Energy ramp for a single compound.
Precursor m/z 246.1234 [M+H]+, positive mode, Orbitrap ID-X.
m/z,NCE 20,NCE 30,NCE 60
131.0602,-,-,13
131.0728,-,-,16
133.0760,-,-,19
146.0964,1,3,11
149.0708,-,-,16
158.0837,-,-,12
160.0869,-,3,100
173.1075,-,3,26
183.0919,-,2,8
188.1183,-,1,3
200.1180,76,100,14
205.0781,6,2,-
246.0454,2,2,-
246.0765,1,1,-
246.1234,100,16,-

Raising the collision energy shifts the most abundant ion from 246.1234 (C13H16N3O2+) to 160.0869 (C9H10N3+).
Write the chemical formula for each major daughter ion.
200.1180 C12H14N3+, 160.0869 C9H10N3+, 158.0837 C10H10N2+, 131.0602 C8H7N2+
Q: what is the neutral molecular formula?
C13H15N3O2
Identify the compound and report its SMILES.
Cc1cc(C)c2c(C3CC3)nn(CC(=O)O)c2n1
